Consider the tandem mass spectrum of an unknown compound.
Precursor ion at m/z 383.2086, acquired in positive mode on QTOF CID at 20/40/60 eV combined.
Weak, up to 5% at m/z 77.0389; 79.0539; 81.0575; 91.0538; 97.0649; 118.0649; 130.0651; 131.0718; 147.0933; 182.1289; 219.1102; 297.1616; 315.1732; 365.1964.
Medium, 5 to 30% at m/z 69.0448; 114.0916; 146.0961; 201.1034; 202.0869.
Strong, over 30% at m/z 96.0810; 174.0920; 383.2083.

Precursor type [M+H]+; M(neutral) = 383.2086 - 1.0073 = 382.2013 Da.
formula_candidates=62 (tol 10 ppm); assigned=C21H26N4O3; error=+2.2 ppm; rdbe=11
Annotated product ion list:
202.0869 C12H12NO2+, loss of C9H15N3O
201.1034 C12H13N2O+, loss of C9H14N2O2
174.0920 C11H12NO+, loss of C10H15N3O2
146.0961 C10H12N+, loss of C11H15N3O3
114.0916 C6H12NO+, loss of C15H15N3O2
96.0810 C6H10N+, loss of C15H17N3O3
69.0448 C3H5N2+, loss of C18H22N2O3
The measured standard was rac-N-[(1R,2R)-2-hydroxy-4-[(1H-imidazol-1-yl)methyl]cyclopentyl]-2-[3-(2-oxopyrrolidin-1-yl)phenyl]acetamide (C21H26N4O3), SMILES O=C(Cc1cccc(N2CCCC2=O)c1)NC1CC(Cn2ccnc2)CC1O.
